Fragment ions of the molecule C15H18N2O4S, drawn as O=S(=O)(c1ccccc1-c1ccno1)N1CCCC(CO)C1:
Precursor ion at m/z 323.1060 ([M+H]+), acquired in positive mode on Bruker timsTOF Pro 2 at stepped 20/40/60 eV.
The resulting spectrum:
strong (>30%): 305.0953 [C15H17N2O3S+] 323.1063 [C15H19N2O4S+]
medium (5-30%): 84.0810 [C5H10N+] 89.0394 96.0812 [C6H10N+] 114.0922 [C6H12NO+] 116.0500 [C8H6N+] 153.0013 [C7H5O2S+] 208.0070 [C9H6NO3S+] 237.0334 [C10H9N2O3S+] 249.0330 [C11H9N2O3S+] 251.0485 [C11H11N2O3S+]
